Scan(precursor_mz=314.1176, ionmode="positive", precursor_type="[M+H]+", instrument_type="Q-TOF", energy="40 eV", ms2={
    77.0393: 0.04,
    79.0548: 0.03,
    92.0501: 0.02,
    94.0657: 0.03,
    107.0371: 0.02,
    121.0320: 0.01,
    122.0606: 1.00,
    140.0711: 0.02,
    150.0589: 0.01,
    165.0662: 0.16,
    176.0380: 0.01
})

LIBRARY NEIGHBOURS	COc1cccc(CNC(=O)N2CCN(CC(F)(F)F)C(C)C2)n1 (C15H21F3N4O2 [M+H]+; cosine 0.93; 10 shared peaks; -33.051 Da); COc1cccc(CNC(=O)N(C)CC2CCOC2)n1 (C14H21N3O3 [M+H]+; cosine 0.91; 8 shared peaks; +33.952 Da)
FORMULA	C13H19N3O4S
FRAGMENTS	165.0662 C8H9N2O2+, 122.0606 C7H8NO+, 94.0657 C6H8N+, 77.0393 C6H5+
RDBE	6
GROUPS	sulfone, methoxy, urea, pyridine
SMILES	COc1cccc(CNC(=O)N2CCCS(=O)(=O)CC2)n1
